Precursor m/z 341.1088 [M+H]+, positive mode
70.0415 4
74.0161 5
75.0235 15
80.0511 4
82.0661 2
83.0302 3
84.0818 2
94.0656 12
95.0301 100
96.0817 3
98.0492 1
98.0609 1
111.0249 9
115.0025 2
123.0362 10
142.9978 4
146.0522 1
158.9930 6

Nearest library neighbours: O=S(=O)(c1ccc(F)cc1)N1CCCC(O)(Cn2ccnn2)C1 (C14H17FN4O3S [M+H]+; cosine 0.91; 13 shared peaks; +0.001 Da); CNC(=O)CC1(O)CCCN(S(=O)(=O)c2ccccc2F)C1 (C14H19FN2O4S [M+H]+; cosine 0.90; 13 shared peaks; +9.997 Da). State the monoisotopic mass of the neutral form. 340.1005. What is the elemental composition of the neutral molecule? C14H17FN4O3S. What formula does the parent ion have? C14H18FN4O3S+. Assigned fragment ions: 158.9930 C6H4FO2S+, 142.9978 C6H4FOS+, 95.0301 C6H4F+, 94.0656 C6H8N+, 70.0415 C2H4N3+. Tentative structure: O=S(=O)(c1ccccc1F)N1CCCC(O)(Cn2ccnn2)C1. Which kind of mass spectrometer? Bruker timsTOF Pro 2. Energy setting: 60 eV. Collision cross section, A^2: 171.8.
